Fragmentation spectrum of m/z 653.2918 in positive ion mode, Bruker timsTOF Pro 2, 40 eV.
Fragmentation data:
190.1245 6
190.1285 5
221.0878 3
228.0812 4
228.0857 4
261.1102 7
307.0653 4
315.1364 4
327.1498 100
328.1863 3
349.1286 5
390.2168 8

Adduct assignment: [2M+H]+. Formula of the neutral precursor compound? C19H19FN2O2. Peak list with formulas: 327.1498 C19H20FN2O2+. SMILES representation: CC1CC1C(=O)NCc1ccc(C(=O)Nc2ccc(F)cc2)cc1.
